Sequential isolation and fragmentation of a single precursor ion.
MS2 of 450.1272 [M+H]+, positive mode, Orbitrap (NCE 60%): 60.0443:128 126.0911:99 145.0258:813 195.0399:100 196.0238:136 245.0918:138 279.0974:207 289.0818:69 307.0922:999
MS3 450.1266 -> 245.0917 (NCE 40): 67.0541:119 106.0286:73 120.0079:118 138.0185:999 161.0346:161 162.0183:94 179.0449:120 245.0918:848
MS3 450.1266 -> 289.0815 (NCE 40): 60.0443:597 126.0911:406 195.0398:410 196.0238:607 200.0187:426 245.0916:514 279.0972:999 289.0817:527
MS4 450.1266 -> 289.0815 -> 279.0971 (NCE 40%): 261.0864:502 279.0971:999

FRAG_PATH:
C21H19F3N3O5+ -(C8H6F3NO2)-> C13H13N2O3+
C21H19F3N3O5+ -(C7H6F3N)-> C14H13N2O5+
1. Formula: C21H18F3N3O5
2. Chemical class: Pyridines and derivatives / Pyridinecarboxylic acids and derivatives
3. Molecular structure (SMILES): O=C(NCc1c(F)cc(F)cc1F)c1cn2c(c(O)c1=O)C(=O)N1C3CCC(C3)OC1C2
4. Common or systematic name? Bictegravir
